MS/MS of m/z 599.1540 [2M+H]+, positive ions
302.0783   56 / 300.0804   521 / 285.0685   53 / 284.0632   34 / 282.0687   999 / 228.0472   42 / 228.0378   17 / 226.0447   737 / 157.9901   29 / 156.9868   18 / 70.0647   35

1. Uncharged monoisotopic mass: 299.0724
2. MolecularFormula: C14H15ClFNO3
3. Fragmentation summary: 282.0687 C14H14ClFNO2+; 70.0647 C4H8N+
4. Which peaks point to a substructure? 70.0647 = pyrrolinium (proline/pyrrolidine immonium)
5. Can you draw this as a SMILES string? CC(C(=O)O)C1CCCN1C(=O)c1ccc(Cl)c(F)c1
6. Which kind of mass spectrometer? Bruker timsTOF Pro 2
7. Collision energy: 40 eV
8. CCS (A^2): 222.7
